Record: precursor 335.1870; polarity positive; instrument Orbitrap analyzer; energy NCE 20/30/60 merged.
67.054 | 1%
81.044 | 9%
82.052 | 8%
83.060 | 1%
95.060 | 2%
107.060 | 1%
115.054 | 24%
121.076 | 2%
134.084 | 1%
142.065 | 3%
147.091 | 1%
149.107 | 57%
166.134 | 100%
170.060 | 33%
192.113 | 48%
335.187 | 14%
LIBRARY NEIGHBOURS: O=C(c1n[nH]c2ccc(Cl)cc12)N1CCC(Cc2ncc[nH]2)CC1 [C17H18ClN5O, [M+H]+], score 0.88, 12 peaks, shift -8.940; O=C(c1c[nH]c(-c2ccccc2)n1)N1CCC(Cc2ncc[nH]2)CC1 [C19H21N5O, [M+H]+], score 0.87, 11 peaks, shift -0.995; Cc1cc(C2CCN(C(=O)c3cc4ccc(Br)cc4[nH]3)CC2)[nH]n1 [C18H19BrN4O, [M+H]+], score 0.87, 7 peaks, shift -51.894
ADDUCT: [M+H]+
NEUTRAL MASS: 334.1794
FORMULA: C20H22N4O
GROUPS: amide, benzene ring, piperidine, imidazole
SMILES: O=C(c1ccc(-c2ccccc2)[nH]1)N1CCC(Cc2ncc[nH]2)CC1
